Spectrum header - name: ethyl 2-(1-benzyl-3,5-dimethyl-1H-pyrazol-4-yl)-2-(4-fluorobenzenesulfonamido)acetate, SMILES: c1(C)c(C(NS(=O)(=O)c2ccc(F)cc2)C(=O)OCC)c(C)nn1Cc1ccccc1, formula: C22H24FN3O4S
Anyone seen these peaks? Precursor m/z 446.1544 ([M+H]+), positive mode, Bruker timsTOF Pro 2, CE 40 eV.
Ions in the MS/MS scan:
- weak (up to 5%): 181.0977
- medium (5 to 30%): 158.9918 187.1239
- strong (over 30%): 91.0550
